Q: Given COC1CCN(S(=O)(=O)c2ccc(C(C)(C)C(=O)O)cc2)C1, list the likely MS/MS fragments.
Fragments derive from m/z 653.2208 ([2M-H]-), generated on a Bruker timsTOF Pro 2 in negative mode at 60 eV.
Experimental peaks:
- m=282.117 i=35
- m=182.041 i=100
- m=181.033 i=16
